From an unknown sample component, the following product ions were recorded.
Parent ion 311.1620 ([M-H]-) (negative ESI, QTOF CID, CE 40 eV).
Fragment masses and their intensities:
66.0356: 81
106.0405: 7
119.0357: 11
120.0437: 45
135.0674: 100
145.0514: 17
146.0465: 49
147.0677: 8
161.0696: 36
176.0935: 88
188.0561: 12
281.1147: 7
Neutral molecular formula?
C16H20N6O
Functional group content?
amide; pyrazole
Suggested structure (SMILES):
Cn1cc(-c2nn(C)cc2NC(=O)CCCn2cccc2)cn1
